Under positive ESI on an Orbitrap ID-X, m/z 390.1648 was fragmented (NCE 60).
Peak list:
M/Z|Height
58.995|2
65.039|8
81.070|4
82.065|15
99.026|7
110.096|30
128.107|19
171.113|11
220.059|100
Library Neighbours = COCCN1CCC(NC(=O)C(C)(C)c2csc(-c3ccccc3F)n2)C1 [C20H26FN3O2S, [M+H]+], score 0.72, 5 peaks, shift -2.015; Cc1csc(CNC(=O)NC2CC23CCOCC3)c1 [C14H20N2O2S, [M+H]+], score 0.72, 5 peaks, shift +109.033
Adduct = [M+H]+
Candidate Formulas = C14H23F4N3O5 (+0.4 ppm), C20H24FN3O2S (+0.5 ppm), C19H26ClF2NO3 (+1.5 ppm), C16H33Cl2NO3S (+4.4 ppm); 51 CHNOPSFCl formulas within 5 ppm
Formula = C20H24FN3O2S
Fragments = 220.059 C12H11FNS+, 128.107 C7H14NO+, 110.096 C7H12N+
Name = Ibiglustat
Smiles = CC(C)(NC(=O)OC1CN2CCC1CC2)c1csc(-c2ccc(F)cc2)n1
